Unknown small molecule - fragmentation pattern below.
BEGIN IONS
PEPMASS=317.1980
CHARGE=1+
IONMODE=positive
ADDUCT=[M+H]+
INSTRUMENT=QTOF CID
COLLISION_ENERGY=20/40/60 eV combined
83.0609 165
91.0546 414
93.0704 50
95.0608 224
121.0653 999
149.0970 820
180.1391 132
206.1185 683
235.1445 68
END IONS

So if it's [M+H]+, the molecule itself is 317.1980 - 1.0073 = 316.1907 Da.
The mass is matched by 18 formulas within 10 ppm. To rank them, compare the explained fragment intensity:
C10H24N10S +0.4 ppm, 100%
C17H24N4O2 +2.5 ppm, 100%
C12H25ClN8 +5.2 ppm, 100%
C10H21FN10O +7.4 ppm, 100%
C14H25FN4O3 -1.1 ppm, 98%
Candidates C17H24N4O2 and C10H24N10S explain the spectrum equally; C17H24N4O2 is correct (+2.5 ppm, RDBE 8).
Annotated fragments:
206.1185 C12H16NO2+, loss of C5H9N3
180.1391 C11H18NO+, loss of C6H7N3O
149.0970 C10H13O+, loss of C7H12N4O
121.0653 C8H9O+, loss of C9H16N4O
95.0608 C5H7N2+, loss of C12H18N2O2
91.0546 C7H7+, loss of C10H18N4O2; benzyl/tropylium
83.0609 C4H7N2+, loss of C13H18N2O2
Fragment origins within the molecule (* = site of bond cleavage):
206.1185 *C(=O)N(C)C(C)Cc1ccccc1OC
180.1391 *N(C)C(C)Cc1ccccc1OC
149.0970 *C(C)Cc1ccccc1OC
121.0653 *Cc1ccccc1OC
The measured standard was 1-[1-(2-methoxyphenyl)propan-2-yl]-1-methyl-3-[(1-methyl-1H-pyrazol-4-yl)methyl]urea (C17H24N4O2), SMILES COc1ccccc1CC(C)N(C)C(=O)NCc1cnn(C)c1.
